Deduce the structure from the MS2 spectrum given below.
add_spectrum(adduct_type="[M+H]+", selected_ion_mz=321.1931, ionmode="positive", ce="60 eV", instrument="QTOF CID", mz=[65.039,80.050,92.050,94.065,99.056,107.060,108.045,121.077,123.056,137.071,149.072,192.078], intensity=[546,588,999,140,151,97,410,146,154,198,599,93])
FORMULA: C16H24N4O3
SMILES: Cn1cnc2c(c1=O)CCN(C(=O)NCCOC1CCCC1)C2
NAME: N-[2-(cyclopentyloxy)ethyl]-3-methyl-4-oxo-3H,4H,5H,6H,7H,8H-pyrido[3,4-d]pyrimidine-7-carboxamide
